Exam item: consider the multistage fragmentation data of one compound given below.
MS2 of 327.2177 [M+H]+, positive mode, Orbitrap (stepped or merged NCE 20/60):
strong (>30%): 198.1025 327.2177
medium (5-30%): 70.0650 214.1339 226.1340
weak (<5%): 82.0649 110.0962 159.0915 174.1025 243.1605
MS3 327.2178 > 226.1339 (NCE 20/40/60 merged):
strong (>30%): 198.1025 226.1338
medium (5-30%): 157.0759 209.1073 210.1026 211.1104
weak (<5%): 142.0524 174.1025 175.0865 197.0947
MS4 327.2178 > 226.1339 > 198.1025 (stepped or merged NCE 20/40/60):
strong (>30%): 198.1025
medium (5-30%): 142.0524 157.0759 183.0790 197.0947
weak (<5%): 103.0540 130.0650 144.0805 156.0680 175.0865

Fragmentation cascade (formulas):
C19H27N4O+ -(C5H11NO)-> C14H16N3+ -(C2H4)-> C12H12N3+
{"formula": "C19H26N4O", "smiles": "Cc1cc(C)c2ccc(NC3CCN(C4CCOCC4)C3)nc2n1"}
